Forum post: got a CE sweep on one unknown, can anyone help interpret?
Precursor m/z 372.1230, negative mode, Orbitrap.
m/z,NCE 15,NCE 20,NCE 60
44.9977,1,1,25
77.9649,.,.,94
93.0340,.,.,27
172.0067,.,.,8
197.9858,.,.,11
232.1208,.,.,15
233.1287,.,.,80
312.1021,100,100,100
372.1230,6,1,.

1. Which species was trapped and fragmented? [M+HCOO]-
2. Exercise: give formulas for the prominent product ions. 312.1021 C13H18N3O4S-; 233.1287 C13H17N2O2-; 197.9858 C7H4NO4S-; 93.0340 C6H5O-; 77.9649 NO2S-
3. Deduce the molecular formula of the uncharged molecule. C14H21N3O4S
4. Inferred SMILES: COc1ccc(S(N)(=O)=O)cc1C(=O)NC1CCN(C)CC1
